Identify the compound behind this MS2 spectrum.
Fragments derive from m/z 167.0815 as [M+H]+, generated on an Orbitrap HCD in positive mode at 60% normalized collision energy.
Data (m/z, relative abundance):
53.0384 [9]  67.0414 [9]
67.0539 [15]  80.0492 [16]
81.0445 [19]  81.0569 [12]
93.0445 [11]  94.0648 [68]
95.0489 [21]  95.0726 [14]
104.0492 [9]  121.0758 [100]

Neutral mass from [M+H]+: 167.0815 - 1.0073 = 166.0742 Da.
Result: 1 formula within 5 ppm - C8H10N2O2, 0.0 ppm, RDBE 5.
Fragment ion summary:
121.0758 C7H9N2+, loss of formic acid (or H2O + CO) (CH2O2)
94.0648 C6H8N+, loss of C2H3NO2
93.0445 C5H5N2+, loss of C3H6O2 (methyl acetate or propionic acid)
81.0445 C4H5N2+, loss of C4H6O2
80.0492 C5H6N+, loss of C3H5NO2
67.0539 C5H7+, loss of C3H4N2O2
53.0384 C4H5+, loss of C4H6N2O2
Rough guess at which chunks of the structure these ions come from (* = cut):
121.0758 *C1CCCc2[nH]ncc21
93.0445 *CCc1[nH]ncc1*
81.0445 *Cc1[nH]ncc1*
Compound: O=C(O)C1CCCc2[nH]ncc21; Formula: C8H10N2O2
Exact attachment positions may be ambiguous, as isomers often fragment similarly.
